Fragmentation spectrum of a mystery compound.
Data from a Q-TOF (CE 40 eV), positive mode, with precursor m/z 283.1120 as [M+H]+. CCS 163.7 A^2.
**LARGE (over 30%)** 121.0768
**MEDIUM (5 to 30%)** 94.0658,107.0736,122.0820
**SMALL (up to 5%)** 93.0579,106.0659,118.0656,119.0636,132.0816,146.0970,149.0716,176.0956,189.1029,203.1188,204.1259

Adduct [M+H]+ -> M = 283.1120 - 1.0073 = 282.1047 Da
formula_candidates=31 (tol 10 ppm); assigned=C13H18N2O3S; error=+3.2 ppm; rdbe=6
Interpreting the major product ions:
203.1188 C12H15N2O+, loss of CH4O2S
121.0768 C7H9N2+, loss of C6H10O3S
107.0736 C7H9N+, loss of C6H10NO3S
94.0658 C6H8N+, loss of C7H11NO3S
The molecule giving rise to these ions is Cc1cnccc1CNC(=O)C1(S(C)(=O)=O)CCC1 (C13H18N2O3S).
